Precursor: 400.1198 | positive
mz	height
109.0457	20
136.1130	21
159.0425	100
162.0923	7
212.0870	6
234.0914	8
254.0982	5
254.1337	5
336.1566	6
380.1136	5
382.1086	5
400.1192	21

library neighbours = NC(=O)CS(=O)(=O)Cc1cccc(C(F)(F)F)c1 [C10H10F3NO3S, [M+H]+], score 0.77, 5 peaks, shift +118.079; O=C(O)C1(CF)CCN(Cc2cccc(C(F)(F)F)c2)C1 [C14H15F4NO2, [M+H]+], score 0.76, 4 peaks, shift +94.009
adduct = [M+H]+
formula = C19H20F3NO3S
fragments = 382.1086 C19H19F3NO2S+; 380.1136 C19H20F2NO3S+; 159.0425 C8H6F3+
groups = amide, sulfone, benzene ring, trifluoromethyl
smiles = CC(C)c1cccc(NC(=O)CS(=O)(=O)Cc2ccccc2C(F)(F)F)c1
instrument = Bruker timsTOF Pro 2
collision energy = 20/40/60 eV combined
ccs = 187.9
